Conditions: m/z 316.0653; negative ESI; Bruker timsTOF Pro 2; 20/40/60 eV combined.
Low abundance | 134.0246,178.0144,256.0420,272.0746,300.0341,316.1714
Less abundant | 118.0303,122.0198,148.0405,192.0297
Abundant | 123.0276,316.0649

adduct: [M-H]-
formula: C16H15NO4S
smiles: COc1cc(NC(=O)c2sccc2C2CC2)ccc1C(=O)O
